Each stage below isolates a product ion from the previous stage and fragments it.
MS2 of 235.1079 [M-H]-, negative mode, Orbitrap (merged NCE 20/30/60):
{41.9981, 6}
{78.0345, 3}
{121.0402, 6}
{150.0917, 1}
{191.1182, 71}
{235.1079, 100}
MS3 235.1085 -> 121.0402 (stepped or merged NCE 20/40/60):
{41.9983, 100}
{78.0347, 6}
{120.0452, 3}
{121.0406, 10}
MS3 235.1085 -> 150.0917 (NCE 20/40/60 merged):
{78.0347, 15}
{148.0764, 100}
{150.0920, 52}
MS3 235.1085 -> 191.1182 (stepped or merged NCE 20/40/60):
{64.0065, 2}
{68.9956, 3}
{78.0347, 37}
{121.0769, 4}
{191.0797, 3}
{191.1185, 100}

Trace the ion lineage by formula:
C12H15N2O3- -(C6H10O2)-> C6H5N2O-
C12H15N2O3- -(CO2)-> C11H15N2O-
{"formula": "C12H16N2O3", "smiles": "CC(C)C(C)(NC(=O)c1cccnc1)C(=O)O"}
